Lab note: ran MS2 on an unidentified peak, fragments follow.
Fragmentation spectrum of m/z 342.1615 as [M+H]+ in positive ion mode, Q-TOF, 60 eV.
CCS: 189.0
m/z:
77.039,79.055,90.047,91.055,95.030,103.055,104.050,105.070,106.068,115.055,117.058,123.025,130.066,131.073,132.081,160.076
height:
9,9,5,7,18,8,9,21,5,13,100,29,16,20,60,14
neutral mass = 341.1540
precursor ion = C19H21FN3O2+
fragments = 131.073 C9H9N+; 123.025 C7H4FO+; 104.050 C7H6N+; 103.055 C8H7+; 95.030 C6H4F+
formula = C19H20FN3O2
rdbe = 11
groups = amide, benzene ring, pyridine, aryl fluoride
smiles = Cc1nc(C2CC2)ccc1C(=O)NCCNC(=O)c1ccc(F)cc1
